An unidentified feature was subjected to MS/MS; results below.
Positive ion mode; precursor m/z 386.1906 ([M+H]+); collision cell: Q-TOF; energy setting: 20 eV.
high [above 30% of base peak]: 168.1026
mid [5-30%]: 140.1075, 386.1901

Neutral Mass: 385.1824
Precursor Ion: C21H28N3O2S+
Fragments: 168.1026 C9H14NO2+, 140.1075 C8H14NO+
Formula: C21H27N3O2S
Rdbe: 10
Groups: amide, lactam, benzene ring, thiazole
Smiles: Cc1nc(-c2ccc(CCNC(=O)CN3CCCCCCC3=O)cc2)cs1
